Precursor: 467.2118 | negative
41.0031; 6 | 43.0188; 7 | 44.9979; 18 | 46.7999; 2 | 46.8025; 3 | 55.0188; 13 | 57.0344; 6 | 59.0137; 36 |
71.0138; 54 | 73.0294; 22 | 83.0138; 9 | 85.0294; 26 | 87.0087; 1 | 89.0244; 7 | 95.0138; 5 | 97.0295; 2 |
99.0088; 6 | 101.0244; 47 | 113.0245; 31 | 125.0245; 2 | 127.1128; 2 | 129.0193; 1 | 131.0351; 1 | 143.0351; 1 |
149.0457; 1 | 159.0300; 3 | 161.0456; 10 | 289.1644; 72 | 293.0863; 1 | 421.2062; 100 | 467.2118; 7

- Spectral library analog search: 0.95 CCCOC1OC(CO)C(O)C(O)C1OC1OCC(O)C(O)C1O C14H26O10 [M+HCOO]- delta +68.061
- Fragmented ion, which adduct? [M+HCOO]-
- What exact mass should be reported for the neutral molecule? 422.2152
- Possible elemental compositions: C12H31FN6O9 (-0.1 ppm), C19H34O10 (-3.8 ppm), C18H35ClN4O3S (+4.2 ppm); 56 CHNOPSFCl formulas within 5 ppm
- Chemical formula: C19H34O10
- Which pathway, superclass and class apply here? Fatty acids; Fatty acyl glycosides; Fatty acyl glycosides of mono- and disaccharides
- Which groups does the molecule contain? alcohol; glycoside
- Best-matching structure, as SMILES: C=CC(CCCCC)OC1OC(COC2OCC(O)C(O)C2O)C(O)C(O)C1O
- Name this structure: 1-Octen-3-yl primeveroside
- Detected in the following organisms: Sedum sarmentosum, Trifolium subterraneum, Trifolium resupinatum, Barleria strigosa, among others
- Instrument: Orbitrap ID-X, MSn scans merged into one pseudo-MS2
- Collision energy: merged NCE 15/20/40/60
